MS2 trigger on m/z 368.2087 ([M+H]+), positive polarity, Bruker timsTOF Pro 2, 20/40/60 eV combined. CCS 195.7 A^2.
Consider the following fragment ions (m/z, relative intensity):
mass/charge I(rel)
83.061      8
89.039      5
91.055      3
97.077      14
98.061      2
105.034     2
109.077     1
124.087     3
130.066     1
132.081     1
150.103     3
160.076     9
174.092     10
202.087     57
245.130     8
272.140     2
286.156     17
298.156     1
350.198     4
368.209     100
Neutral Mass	367.2008
Precursor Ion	C20H26N5O2+
Fragments	286.156 C16H20N3O2+; 245.130 C14H17N2O2+; 202.087 C12H12NO2+; 174.092 C11H12NO+; 160.076 C10H10NO+; 97.077 C5H9N2+; 89.039 C7H5+; 83.061 C4H7N2+
Diagnostic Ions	91.055 = benzyl/tropylium
Formula	C20H25N5O2
Rdbe	11
Groups	amide, lactam, secondary amine, benzene ring, piperazine, imidazole
Name	1-({4-[2-(1-methyl-1H-imidazol-2-yl)piperazine-1-carbonyl]phenyl}methyl)pyrrolidin-2-one
Smiles	N1(Cc2ccc(C(=O)N3CCNCC3c3nccn3C)cc2)CCCC1=O
